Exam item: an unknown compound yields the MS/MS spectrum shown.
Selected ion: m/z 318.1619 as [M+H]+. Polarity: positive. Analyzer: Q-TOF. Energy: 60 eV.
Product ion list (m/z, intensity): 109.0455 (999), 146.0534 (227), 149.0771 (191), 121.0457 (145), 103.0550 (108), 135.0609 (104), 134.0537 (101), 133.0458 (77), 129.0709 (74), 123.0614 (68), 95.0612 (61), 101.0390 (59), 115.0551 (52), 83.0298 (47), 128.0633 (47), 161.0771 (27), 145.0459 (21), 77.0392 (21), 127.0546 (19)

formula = C17H20FN3O2
smiles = O=C(NCCc1cn[nH]c1)C1(c2cccc(F)c2)CCOCC1
